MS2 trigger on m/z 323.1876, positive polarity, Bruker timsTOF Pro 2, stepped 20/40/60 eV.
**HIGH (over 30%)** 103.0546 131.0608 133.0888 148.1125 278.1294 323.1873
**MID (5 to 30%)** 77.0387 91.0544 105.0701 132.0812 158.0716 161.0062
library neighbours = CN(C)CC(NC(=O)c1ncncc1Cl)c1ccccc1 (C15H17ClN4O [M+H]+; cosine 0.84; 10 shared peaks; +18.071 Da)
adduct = [M+H]+
neutral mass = 322.1794
formula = C19H22N4O
fragments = 278.1294 C17H16N3O+; 148.1125 C10H14N+; 131.0608 C8H7N2+
diagnostic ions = 91.0544 = benzyl/tropylium; 77.0387 = phenyl
groups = amide, tertiary amine, benzene ring, pyrazole
smiles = CN(C)CC(NC(=O)Cn1ncc2ccccc21)c1ccccc1
